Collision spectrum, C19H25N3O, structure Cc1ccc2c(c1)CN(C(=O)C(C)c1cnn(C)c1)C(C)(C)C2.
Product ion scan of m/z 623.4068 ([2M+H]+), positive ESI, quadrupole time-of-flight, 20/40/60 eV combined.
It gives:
+++ [> 30 %]: 312.208 [C19H26N3O+]
++ [5–30 %]: 109.074 [C6H9N2+],131.084 [C10H11+],137.071 [C7H9N2O+]
Collision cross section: 255.0
